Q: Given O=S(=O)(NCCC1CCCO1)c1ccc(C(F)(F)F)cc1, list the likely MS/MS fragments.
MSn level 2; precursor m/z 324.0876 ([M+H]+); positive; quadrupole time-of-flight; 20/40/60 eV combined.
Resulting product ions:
79.0546:13[C6H7+] 81.0703:31[C6H9+] 145.0270:100[C7H4F3+] 173.0330:15 208.9884:25[C7H4F3O2S+] 238.0150:52[C8H7F3NO2S+] 278.0466:9[C11H11F3NO2S+] 306.0774:8[C13H15F3NO2S+]
